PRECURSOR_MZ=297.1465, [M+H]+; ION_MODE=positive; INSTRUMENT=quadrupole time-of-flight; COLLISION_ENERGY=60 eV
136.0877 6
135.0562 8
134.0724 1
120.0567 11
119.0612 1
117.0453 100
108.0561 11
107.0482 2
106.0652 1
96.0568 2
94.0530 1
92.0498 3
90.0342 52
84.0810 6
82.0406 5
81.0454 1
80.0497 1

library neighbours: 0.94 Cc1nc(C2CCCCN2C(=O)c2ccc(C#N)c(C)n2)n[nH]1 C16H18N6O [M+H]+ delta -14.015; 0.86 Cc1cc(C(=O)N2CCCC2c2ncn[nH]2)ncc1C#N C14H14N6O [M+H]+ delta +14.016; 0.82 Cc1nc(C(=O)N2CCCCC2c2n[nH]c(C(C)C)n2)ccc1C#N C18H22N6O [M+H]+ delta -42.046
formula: C15H16N6O
smiles: Cc1nc(C(=O)N2CCCCC2c2nc[nH]n2)ccc1C#N
